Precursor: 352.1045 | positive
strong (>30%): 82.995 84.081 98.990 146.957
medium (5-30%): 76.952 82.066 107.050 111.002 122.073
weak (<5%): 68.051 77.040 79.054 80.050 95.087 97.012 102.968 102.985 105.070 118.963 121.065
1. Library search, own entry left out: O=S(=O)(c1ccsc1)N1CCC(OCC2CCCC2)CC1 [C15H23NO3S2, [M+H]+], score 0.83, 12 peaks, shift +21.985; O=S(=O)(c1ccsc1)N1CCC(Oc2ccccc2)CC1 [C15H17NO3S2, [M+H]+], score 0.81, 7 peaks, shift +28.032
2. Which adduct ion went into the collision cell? [M+H]+
3. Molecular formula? C17H21NO3S2
4. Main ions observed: 146.957 C4H3O2S2+; 122.073 C8H10O+; 121.065 C8H9O+; 107.050 C7H7O+; 84.081 C5H10N+; 82.995 C4H3S+; 82.066 C5H8N+
5. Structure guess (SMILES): Cc1ccc(OC2CCN(S(=O)(=O)c3ccsc3)CC2)cc1C
6. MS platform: Bruker timsTOF Pro 2
7. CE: 60 eV
8. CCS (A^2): 184.3
